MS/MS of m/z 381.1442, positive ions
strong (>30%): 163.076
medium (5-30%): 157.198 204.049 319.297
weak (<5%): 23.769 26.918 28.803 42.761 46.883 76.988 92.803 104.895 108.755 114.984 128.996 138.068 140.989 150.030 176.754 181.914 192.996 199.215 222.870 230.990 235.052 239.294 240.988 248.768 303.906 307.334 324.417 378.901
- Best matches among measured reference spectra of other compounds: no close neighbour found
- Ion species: [M+H]+
- Which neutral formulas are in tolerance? C21H20N2O5 (-0.8 ppm), C10H25FN4O8S (-2.1 ppm), C16H20F4N2O4 (+2.6 ppm), C18H30Cl2O2S (+6.8 ppm), C16H20N4O7 (+9.8 ppm); 126 CHNOPSFCl formulas within 10 ppm
- Top-ranked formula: C21H20N2O5
- Determine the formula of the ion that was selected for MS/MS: C21H21N2O5+
- Note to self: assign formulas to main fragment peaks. 163.076 C10H11O2+, 128.996 C8HO2+
- Any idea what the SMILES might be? c12ccc(C(C)(C)NC(=O)C(C)N3C(=O)c4ccccc4C3=O)cc1OCO2
- Substance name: N-[2-(1,3-dioxaindan-5-yl)propan-2-yl]-2-(1,3-dioxo-2,3-dihydro-1H-isoindol-2-yl)propanamide
- Which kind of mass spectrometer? Bruker timsTOF Pro 2
- CE: 20 eV
- Collision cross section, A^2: 266.7
